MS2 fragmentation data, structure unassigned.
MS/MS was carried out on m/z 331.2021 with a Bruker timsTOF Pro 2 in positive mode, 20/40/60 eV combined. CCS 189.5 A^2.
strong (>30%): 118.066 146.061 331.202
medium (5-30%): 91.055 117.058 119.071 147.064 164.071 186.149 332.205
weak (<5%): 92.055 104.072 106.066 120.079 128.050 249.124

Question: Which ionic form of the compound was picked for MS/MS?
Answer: [M+H]+
Question: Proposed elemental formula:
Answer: C19H26N2O3
Question: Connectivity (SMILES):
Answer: CCOC(=O)CN(C(=O)C1CC1c1cccnc1)C1CCCCC1
